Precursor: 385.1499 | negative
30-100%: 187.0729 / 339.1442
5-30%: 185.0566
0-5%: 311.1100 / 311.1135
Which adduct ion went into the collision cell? [M+HCOO]-. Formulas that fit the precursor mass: C16H19F3N4O (+1.8 ppm), C13H21ClN8O (-2.9 ppm), C14H25FO8 (-4.8 ppm), C9H22FN8O3P (-5.7 ppm), C16H25ClN4S (+8.4 ppm); 49 CHNOPSFCl formulas within 10 ppm. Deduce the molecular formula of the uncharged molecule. C16H19F3N4O. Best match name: N-[(4-ethyl-4H-1,2,4-triazol-3-yl)methyl]-2-methyl-2-[3-(trifluoromethyl)phenyl]propanamide. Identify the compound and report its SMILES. CCn1cnnc1CNC(=O)C(C)(C)c1cccc(C(F)(F)F)c1. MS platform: Bruker timsTOF Pro 2. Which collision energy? 20/40/60 eV combined. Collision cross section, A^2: 183.3.
